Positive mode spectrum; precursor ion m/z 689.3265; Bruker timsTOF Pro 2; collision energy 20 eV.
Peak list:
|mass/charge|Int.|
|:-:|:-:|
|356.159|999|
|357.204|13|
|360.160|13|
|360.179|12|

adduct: [2M+Na]+
formula: C17H23N3O4
